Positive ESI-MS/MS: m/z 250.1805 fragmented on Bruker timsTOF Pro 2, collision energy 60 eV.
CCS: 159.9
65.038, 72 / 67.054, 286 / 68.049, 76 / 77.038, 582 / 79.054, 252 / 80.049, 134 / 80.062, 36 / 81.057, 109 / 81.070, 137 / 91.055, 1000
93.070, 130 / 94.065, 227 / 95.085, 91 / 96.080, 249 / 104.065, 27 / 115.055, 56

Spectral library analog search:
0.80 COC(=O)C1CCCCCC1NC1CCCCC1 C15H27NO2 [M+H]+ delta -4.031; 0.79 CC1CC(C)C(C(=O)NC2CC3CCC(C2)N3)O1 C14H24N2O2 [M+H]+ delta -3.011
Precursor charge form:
[M+H]+
What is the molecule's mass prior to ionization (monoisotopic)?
249.1729
Formulas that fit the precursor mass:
C8H23N7S (-1.4 ppm), C15H23NO2 (+1.4 ppm), C12H24FNO3 (-3.2 ppm), C10H24ClN5 (+4.8 ppm), C8H20FN7O (+7.6 ppm)
Formula:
C15H23NO2
Fragment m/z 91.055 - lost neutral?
C8H17NO2
Resolved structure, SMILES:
O=C(C1CC12CCCCC2)N1CC(O)C2(CC2)C1
